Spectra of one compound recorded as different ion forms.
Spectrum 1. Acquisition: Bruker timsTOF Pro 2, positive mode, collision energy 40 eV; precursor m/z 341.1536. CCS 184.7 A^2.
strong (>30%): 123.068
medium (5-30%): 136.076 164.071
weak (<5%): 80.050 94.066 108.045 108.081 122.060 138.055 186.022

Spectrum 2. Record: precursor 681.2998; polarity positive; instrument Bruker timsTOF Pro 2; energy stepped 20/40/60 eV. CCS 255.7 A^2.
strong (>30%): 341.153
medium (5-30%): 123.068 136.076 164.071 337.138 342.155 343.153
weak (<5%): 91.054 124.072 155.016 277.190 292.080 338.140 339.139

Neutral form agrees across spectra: 340.1463 from 341.1536 as [M+H]+, 340.1463 from 681.2998 as [2M+H]+.
Formula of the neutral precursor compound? C16H24N2O4S
Major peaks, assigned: from the [2M+H]+ precursor, 341.153 C16H25N2O4S+
Annotation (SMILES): Cn1ccc(CS(=O)(=O)CC(=O)NCC2CCCCC2)cc1=O
